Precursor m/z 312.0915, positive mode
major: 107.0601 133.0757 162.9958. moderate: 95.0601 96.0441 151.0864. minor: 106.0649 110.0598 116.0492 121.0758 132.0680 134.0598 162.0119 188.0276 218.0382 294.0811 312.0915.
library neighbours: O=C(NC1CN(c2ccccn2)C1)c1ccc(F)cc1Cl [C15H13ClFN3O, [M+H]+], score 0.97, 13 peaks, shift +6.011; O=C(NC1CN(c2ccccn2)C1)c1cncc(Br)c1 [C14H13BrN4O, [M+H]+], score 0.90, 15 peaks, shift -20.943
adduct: [M+H]+
formula: C15H13N5OS
fragments: 162.9958 C7H3N2OS+, 162.0119 C7H4N3S+, 133.0757 C8H9N2+, 107.0601 C6H7N2+, 95.0601 C5H7N2+
smiles: O=C(NC1CN(c2ccccn2)C1)c1ccc2nsnc2c1
name: N-[1-(pyridin-2-yl)azetidin-3-yl]-2,1,3-benzothiadiazole-5-carboxamide
instrument: Orbitrap ID-X
collision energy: NCE 45
